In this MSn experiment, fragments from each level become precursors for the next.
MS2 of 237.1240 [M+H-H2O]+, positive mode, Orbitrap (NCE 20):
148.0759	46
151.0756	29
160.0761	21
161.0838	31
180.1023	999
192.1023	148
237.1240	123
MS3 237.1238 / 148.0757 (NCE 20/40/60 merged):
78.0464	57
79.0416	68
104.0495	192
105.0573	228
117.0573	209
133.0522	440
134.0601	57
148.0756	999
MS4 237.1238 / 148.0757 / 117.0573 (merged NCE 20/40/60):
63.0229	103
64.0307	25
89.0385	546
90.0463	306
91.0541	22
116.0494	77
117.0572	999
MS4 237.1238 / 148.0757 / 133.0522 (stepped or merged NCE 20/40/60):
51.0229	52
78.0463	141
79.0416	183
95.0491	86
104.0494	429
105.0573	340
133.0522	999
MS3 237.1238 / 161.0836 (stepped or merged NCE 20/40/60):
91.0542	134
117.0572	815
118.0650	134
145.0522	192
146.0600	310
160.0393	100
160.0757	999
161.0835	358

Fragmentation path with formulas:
C12H17N2O3+, minus C3H7NO2 gives C9H10NO+, minus CH3O gives C8H7N+
C12H17N2O3+, minus C3H7NO2 gives C9H10NO+, minus CH3 gives C8H7NO+
C12H17N2O3+, minus C2H6NO2 gives C10H11NO+
1. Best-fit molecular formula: C12H18N2O4
2. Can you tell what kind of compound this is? Benzene and substituted derivatives / Methoxybenzenes
3. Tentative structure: COc1ccc(OC)c(C(O)CNC(=O)CN)c1
4. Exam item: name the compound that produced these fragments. midodrine
